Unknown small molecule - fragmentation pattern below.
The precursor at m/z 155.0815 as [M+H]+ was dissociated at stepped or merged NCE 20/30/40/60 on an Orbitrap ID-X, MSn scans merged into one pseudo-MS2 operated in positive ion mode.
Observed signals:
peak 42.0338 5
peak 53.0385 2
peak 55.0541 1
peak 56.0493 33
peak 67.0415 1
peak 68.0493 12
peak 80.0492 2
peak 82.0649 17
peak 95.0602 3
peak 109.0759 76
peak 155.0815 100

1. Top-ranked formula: C7H10N2O2
2. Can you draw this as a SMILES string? Cc1c(CC(=O)O)cnn1C
